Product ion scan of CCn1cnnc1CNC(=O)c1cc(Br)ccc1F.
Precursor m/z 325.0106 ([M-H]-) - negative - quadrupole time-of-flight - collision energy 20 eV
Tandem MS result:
78.920 (rel. 104) "Br-"
123.067 (rel. 47) "C5H7N4-"
151.060 (rel. 83) "C6H7N4O-"
172.939 (rel. 999) "C6H3BrF-"
325.009 (rel. 261) "C12H11BrFN4O-"
Collision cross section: 164.6
